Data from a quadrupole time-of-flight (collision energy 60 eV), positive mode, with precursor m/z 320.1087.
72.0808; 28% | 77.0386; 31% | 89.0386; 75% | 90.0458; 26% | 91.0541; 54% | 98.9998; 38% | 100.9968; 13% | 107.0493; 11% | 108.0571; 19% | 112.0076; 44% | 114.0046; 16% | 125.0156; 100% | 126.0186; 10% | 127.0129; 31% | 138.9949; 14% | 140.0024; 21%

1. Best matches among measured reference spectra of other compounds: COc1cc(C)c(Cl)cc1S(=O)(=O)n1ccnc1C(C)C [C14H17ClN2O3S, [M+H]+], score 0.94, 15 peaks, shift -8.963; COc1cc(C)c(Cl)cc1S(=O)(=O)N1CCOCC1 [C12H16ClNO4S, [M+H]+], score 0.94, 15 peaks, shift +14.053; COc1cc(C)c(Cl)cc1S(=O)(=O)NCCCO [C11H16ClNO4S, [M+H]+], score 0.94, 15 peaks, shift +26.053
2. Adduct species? [M+H]+
3. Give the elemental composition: C14H22ClNO3S
4. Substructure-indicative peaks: 125.0156 = chlorobenzyl; 77.0386 = phenyl
5. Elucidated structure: CCCN(CCC)S(=O)(=O)c1cc(Cl)c(C)cc1OC
